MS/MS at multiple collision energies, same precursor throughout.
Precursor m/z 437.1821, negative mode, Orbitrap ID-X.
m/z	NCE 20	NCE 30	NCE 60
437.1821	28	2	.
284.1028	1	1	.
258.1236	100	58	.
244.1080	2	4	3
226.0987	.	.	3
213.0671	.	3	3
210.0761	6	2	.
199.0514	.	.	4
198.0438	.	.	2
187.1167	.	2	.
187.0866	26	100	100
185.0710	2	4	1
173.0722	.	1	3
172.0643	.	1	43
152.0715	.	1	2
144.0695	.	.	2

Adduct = [M-H]-
Fragments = 258.1236 C14H16N3O2-, 172.0643 C10H8N2O-
Formula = C23H26N4O5
Name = 3-(4-{[(3,5-DIMETHOXYPHENYL)CARBAMOYL]METHYL}-3-OXO-3,4-DIHYDROQUINOXALIN-2-YL)-N-ETHYLPROPANAMIDE
Smiles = c1c(NC(=O)Cn2c(=O)c(CCC(=O)NCC)nc3ccccc32)cc(OC)cc1OC
